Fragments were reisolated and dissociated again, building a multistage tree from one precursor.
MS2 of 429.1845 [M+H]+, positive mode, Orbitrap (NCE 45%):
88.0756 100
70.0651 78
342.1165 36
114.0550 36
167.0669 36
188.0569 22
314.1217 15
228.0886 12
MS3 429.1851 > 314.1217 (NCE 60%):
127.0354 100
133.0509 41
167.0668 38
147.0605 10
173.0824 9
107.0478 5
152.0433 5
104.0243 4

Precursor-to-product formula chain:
C21H23F2N6O2+ -(C5H9NO2)-> C16H14F2N5+
1. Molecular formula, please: C21H22F2N6O2
2. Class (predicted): Organoheterocyclic compounds > Pyrrolidines > Phenylpyrrolidines
3. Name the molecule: Larotrectinib
4. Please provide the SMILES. O=C(Nc1cnn2ccc(N3CCCC3c3cc(F)ccc3F)nc12)N1CCC(O)C1
